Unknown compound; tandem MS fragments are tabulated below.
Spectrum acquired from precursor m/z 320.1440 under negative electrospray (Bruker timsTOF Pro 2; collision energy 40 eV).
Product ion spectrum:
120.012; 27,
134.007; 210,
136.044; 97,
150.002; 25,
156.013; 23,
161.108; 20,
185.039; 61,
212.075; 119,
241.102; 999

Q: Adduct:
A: [M-H]-
Q: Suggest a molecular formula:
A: C16H23N3O2S
Q: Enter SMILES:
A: c1cc[nH]c1CNCc1ccccc1S(=O)(=O)NC(C)(C)C
Q: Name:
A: N-tert-butyl-2-({[(1H-pyrrol-2-yl)methyl]amino}methyl)benzene-1-sulfonamide
